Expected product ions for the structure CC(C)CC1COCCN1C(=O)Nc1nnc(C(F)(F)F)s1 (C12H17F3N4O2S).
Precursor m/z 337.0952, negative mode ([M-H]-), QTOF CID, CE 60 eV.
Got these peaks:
strong (>30%): 109.002 210.125
medium (5-30%): 112.112 [C7H14N-] 112.967 123.042 138.092 [C8H12NO-] 167.984 [C3HF3N3S-] 180.113
weak (<5%): 72.987 110.037 123.091 [C7H11N2-] 124.113 [C8H14N-] 126.970 142.124 [C8H16NO-] 168.103 [C9H14NO2-] 175.973 [C4F2N3OS-]
Collision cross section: 174.6
